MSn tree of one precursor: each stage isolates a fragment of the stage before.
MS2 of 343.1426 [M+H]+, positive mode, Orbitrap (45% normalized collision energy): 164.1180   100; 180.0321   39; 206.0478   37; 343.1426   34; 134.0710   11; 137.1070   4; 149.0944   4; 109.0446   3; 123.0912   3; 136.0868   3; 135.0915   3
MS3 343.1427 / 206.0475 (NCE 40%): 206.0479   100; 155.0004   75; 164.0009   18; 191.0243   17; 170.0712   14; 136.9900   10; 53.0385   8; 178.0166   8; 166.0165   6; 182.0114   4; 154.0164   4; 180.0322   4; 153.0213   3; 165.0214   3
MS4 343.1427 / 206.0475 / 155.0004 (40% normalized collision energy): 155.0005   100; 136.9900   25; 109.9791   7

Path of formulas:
C17H20ClN6+, minus C7H11N3 gives C10H9ClN3+
{"formula": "C17H19ClN6", "smiles": "CCc1c(C)ncnc1N1CCN(c2ncc(C#N)cc2Cl)CC1"}
